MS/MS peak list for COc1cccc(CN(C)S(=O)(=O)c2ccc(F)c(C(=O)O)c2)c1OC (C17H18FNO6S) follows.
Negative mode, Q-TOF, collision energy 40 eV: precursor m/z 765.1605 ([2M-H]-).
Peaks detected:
158.992 43 C6H4FO2S-
202.034 11 C8H9FNO2S-
338.087 100 C16H17FNO4S-
Ion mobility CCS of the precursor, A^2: 256.0
